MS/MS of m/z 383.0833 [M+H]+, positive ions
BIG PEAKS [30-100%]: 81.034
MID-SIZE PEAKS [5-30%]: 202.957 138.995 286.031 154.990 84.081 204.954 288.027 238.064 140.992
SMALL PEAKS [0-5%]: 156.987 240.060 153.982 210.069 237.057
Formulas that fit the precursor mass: C17H19ClN2O4S (+1.6 ppm), C11H23FO9S2 (-1.9 ppm), C10H13F3N8O3S (-6.1 ppm), C13H20ClF4O4P (+9.5 ppm); 192 CHNOPSFCl formulas within 10 ppm. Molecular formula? C17H19ClN2O4S. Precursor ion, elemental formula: C17H20ClN2O4S+. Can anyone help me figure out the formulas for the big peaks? 286.031 C12H13ClNO3S+, 202.957 C7H4ClO3S+, 138.995 C7H4ClO+, 84.081 C5H10N+, 81.034 C5H5O+. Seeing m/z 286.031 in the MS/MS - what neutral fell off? C5H7NO. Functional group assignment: amide; sulfonamide; benzene ring; piperidine; furan; aryl chloride. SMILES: O=C(NCc1ccco1)c1cc(S(=O)(=O)N2CCCCC2)ccc1Cl. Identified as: 2-chloro-N-[(furan-2-yl)methyl]-5-(piperidine-1-sulfonyl)benzamide. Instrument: Bruker timsTOF Pro 2. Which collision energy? 40 eV. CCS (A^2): 190.6.
